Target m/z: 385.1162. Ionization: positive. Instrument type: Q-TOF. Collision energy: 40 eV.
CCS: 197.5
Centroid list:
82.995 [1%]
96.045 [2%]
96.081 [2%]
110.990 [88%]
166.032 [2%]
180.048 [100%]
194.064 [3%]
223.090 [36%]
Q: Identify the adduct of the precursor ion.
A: [M+H]+
Q: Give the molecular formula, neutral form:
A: C19H20N4OS2
Q: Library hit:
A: N-{1-[(5-phenyl-1,3,4-thiadiazol-2-yl)methyl]piperidin-4-yl}thiophene-3-carboxamide
Q: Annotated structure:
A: O=C(NC1CCN(Cc2nnc(-c3ccccc3)s2)CC1)c1ccsc1
